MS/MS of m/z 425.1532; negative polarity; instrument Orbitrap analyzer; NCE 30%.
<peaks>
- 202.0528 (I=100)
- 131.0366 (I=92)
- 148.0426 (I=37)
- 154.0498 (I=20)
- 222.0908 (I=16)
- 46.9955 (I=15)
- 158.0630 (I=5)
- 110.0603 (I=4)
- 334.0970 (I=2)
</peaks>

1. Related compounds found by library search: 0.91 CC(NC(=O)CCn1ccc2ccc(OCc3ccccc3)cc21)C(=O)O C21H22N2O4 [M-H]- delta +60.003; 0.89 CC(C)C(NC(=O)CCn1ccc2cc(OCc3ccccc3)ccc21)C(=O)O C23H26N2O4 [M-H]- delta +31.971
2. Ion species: [M-H]-
3. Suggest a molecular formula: C23H26N2O4S
4. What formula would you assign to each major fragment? 202.0528 C8H12NO3S-, 148.0426 C5H10NO2S-, 131.0366 C8H5NO-
5. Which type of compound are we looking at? Carboxylic acids and derivatives / Amino acids, peptides, and analogues
6. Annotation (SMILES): CSCCC(NC(=O)CCn1ccc2ccc(OCc3ccccc3)cc21)C(=O)O
